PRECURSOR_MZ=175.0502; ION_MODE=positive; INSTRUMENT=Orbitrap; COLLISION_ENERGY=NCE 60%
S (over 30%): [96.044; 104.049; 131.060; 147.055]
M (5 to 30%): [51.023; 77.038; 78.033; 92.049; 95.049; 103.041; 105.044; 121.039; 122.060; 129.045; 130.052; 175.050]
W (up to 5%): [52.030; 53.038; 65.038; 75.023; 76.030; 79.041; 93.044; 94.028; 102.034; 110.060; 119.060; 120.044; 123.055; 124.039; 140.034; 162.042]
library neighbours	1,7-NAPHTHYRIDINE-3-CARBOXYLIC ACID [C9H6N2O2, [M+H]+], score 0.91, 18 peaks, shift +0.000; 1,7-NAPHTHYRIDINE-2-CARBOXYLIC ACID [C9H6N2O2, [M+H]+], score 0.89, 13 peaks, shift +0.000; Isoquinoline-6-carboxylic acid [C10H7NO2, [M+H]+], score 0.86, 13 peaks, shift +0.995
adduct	[M+H]+
neutral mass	174.0429
formula	C9H6N2O2
fragments	147.055 C8H7N2O+, 131.060 C8H7N2+, 130.052 C8H6N2+, 129.045 C8H5N2+
groups	carboxylic acid; pyridine
smiles	O=C(O)c1ccnc2ncccc12
